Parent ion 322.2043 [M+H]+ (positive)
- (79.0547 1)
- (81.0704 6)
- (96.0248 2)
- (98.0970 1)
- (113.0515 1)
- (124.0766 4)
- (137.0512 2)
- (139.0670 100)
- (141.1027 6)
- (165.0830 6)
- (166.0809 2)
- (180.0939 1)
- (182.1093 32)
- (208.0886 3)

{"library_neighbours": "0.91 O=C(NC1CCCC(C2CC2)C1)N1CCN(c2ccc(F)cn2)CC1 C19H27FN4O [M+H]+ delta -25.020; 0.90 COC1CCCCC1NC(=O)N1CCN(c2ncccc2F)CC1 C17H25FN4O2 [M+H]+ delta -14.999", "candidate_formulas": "C15H31NO4S (-1.1 ppm), C16H24FN5O (+1.7 ppm), C15H28FNO5 (+5.8 ppm), C11H27N7O2S (+7.3 ppm); 15 CHNOPSFCl formulas within 10 ppm", "formula": "C16H24FN5O", "fragments": "182.1093 C9H13FN3+; 165.0830 C9H10FN2+; 141.1027 C7H13N2O+; 139.0670 C7H8FN2+; 124.0766 C7H10NO+; 81.0704 C6H9+", "smiles": "NCC1CCC(NC(=O)N2CCN(c3ccc(F)cn3)CC2)C1", "instrument": "Bruker timsTOF Pro 2", "collision_energy": "40 eV", "ccs": "182.4"}
